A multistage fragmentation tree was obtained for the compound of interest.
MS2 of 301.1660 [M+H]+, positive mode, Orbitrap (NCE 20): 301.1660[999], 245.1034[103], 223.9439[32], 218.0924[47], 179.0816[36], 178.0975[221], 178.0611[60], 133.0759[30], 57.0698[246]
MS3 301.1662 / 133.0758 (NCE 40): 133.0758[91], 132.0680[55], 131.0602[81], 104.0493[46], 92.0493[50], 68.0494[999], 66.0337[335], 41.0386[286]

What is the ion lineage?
C16H21N4O2+, minus C8H12N2O2 gives C8H9N2+
What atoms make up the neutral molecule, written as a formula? C16H20N4O2
SMILES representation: O=C(Nc1cc(C(C)(C)C)no1)c1cc(C)nc(C2CC2)n1
